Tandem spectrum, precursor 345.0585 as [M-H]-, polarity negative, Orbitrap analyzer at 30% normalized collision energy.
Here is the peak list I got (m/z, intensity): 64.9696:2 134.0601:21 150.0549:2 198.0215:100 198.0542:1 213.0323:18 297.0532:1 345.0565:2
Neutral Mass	346.0657
Formula	C13H18N2O5S2
Smiles	c1(NC(C)=O)ccc(S(=O)(=O)NC(CCSC)C(=O)O)cc1
